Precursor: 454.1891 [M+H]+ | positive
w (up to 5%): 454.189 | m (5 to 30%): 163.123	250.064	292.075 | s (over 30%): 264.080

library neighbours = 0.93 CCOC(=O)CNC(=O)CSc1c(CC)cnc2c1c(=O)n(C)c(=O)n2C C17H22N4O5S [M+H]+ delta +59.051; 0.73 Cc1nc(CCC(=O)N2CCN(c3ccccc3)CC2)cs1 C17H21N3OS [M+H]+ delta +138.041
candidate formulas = C17H32ClN5O5S (+1.2 ppm), C23H27N5O3S (-3.6 ppm), C14H30ClF2N5O7 (+3.6 ppm), C15H35Cl2FN5O3P (-4.5 ppm); 94 CHNOPSFCl formulas within 5 ppm
formula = C23H27N5O3S
fragments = 292.075 C13H14N3O3S+, 264.080 C12H14N3O2S+, 250.064 C11H12N3O2S+, 163.123 C10H15N2+
groups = amide, aniline nitrogen, thioether, benzene ring, pyridine, piperazine, pyrimidine
smiles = CCc1cnc2c(c1SCC(=O)N1CCN(c3ccccc3)CC1)c(=O)n(C)c(=O)n2C
instrument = Orbitrap ID-X
collision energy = 30% (normalized)
